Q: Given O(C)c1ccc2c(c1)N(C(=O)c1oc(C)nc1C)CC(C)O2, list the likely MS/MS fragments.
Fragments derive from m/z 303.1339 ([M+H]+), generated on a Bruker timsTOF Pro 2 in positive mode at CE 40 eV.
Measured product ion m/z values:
strong (>30%): 96.0451 [C5H6NO+] 124.0397 [C6H6NO2+] 150.0554 [C8H8NO2+] 163.0634 [C9H9NO2+] 178.0864 [C10H12NO2+] 191.0828 205.0720 [C11H11NO3+] 217.0625 [C11H9N2O3+]
medium (5-30%): 84.0446 [C4H6NO+] 138.0554 [C7H8NO2+] 164.0704 [C9H10NO2+] 219.0783 [C11H11N2O3+] 220.0935 246.0996 [C13H14N2O3+] 303.1352 [C16H19N2O4+]
Ion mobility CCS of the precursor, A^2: 170.3
